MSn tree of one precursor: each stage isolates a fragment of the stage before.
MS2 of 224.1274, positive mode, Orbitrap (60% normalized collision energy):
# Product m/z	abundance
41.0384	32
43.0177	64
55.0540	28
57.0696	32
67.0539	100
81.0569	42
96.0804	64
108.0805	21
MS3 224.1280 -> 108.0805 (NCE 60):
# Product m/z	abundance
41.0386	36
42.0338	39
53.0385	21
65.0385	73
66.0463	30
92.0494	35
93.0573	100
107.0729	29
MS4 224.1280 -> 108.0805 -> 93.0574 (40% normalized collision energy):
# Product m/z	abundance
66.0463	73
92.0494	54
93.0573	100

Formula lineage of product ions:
C12H18NO3+ -(C5H8O3)-> C7H10N+ -(CH3)-> C6H7N+
Which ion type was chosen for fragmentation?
[M+H]+
Based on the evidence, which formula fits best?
C12H17NO3
Output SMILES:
Cc1cc(C(=O)O)c(C)n1C1CCCOC1
